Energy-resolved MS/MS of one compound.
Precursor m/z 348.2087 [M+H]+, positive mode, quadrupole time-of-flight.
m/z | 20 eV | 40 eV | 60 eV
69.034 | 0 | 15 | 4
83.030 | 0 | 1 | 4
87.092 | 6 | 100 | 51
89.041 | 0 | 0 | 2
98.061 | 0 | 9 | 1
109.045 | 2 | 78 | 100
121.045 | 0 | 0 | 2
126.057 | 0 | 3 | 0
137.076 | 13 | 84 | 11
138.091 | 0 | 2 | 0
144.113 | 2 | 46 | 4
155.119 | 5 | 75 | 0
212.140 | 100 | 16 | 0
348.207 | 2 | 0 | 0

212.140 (C10H18N3O2+) rules the low-energy spectrum, and 109.045 (C7H6F+) rules the high-energy one.
1. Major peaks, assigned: 212.140 C10H18N3O2+; 155.119 C8H15N2O+; 144.113 C6H14N3O+; 137.076 C9H10F+; 109.045 C7H6F+; 87.092 C4H11N2+; 69.034 C4H5O+
2. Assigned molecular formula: C19H26FN3O2
3. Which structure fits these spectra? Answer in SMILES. CC(C)(NCC(=O)N1CCN(C(=O)C2CC2)CC1)c1cccc(F)c1
